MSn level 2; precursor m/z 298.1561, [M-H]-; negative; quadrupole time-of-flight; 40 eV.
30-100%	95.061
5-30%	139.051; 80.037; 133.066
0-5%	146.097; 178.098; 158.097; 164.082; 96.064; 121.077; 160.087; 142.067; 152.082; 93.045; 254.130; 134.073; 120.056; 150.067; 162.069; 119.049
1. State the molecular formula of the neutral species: C17H21N3O2
2. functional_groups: amide; benzene ring; morpholine; imidazole
3. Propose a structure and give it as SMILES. CCc1nc[nH]c1C(=O)N1CCOC(C)(c2ccccc2)C1
4. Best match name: 4-(4-ethyl-1H-imidazole-5-carbonyl)-2-methyl-2-phenylmorpholine
